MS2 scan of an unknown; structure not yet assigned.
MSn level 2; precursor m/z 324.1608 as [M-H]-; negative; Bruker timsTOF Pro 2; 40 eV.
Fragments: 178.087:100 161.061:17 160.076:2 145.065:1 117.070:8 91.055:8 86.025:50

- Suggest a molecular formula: C20H23NO3
- What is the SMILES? c1cc(CC)ccc1CC(=O)NC(C)(Cc1ccccc1)C(=O)O
